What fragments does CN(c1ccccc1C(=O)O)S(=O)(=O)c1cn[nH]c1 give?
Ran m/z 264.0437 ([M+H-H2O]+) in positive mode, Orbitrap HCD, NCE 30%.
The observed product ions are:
134.0598|100,130.9908|31,79.0210|19,132.0442|10,144.0805|5,
172.0753|4,200.0817|4,150.0547|3,61.0105|2,81.0446|2,
106.0648|2
